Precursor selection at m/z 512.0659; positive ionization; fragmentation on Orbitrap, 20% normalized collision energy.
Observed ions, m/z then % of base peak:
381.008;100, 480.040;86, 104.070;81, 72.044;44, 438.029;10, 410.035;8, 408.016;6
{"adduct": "[M+H]+", "precursor_ion": "C19H19ClF4N3O5S+", "formula": "C19H18ClF4N3O5S", "rdbe": "10", "name": "Tiafenacil", "smiles": "c1c(F)c(-n2c(=O)cc(C(F)(F)F)n(C)c2=O)cc(SC(C)C(=O)NCCC(=O)OC)c1Cl"}
